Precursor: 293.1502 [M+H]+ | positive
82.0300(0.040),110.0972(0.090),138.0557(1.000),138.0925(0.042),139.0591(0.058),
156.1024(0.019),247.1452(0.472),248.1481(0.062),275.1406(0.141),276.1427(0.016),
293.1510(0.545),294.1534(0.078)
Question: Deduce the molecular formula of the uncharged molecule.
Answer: C15H20N2O4
Question: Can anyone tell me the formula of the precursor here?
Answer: C15H21N2O4+
Question: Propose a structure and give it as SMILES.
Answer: CCc1onc(C)c1C(=O)N1CC2CCCC2(C(=O)O)C1
Question: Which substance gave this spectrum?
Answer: (3aS,6aR)-2-(5-ethyl-3-methyl-1,2-oxazole-4-carbonyl)-octahydrocyclopenta[c]pyrrole-3a-carboxylic acid
Question: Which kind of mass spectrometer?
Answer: Bruker timsTOF Pro 2
Question: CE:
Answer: 20 eV
Question: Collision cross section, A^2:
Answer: 165.8
